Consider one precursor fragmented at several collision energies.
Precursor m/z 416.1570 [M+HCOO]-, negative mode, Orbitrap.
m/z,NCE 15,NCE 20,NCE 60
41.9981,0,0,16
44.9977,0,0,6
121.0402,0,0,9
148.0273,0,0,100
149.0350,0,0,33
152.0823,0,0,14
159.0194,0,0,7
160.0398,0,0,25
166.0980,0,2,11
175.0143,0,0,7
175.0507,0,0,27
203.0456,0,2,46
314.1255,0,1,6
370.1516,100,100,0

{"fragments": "370.1516 C18H20N5O4-; 203.0456 C10H7N2O3-; 175.0507 C9H7N2O2-; 166.0980 C8H12N3O-; 160.0398 C9H6NO2-; 152.0823 C7H10N3O-; 149.0350 C7H5N2O2-; 41.9981 CNO-", "formula": "C18H21N5O4", "smiles": "Cc1noc(C2CCN(C(=O)Nc3ccc4c(c3)NC(=O)C(C)O4)CC2)n1"}
